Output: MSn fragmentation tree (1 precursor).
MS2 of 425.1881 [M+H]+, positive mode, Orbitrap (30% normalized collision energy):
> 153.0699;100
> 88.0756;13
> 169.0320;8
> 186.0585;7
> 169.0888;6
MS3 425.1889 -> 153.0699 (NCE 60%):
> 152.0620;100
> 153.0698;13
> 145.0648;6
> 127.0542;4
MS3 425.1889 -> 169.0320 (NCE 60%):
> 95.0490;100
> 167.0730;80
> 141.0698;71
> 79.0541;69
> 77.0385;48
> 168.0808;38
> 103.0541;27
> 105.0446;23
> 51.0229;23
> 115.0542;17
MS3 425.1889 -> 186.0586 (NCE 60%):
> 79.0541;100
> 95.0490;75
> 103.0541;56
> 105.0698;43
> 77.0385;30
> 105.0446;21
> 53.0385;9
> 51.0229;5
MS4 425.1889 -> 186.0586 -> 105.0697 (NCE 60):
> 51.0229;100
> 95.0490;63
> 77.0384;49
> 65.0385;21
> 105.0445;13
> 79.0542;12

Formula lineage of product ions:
C24H29N2O3S+ -(C12H20N2O3S)-> C12H9+
C24H29N2O3S+ -(C16H20N2O)-> C8H9O2S+
C24H29N2O3S+ -(C16H17NO)-> C8H12NO2S+ -(H3NO2S)-> C8H9+
{"formula": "C24H28N2O3S", "smiles": "Cc1ccc(S(=O)(=O)NCC(c2cccc3ccccc23)N2CCOCC2)cc1C"}
